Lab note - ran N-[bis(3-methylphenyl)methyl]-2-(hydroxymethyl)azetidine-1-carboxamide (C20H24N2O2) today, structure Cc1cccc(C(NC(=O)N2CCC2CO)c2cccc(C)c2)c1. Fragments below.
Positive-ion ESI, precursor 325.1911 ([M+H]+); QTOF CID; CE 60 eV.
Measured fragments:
(165.071;999)
(180.094;345) C14H12+
(179.086;201) C14H11+
(178.078;79) C14H10+
(155.086;32)
(167.083;25)
(193.101;20) C15H13+
